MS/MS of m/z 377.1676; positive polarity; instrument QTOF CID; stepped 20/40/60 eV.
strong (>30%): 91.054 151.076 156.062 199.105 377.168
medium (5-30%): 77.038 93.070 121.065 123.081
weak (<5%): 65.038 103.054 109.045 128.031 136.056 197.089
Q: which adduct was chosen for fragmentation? [M+H]+. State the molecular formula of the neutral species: C20H22F2N2O3. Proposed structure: COc1cccc(OC)c1CC(=O)N1CCN(c2c(F)cccc2F)CC1.
